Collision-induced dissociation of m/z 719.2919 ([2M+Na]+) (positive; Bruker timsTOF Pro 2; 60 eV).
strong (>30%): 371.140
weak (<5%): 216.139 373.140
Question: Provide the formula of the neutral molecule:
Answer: C18H24N2O3S
Question: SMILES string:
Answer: COc1ccc(NC(=O)C2CSCN2C(=O)C2CCCC2)c(C)c1
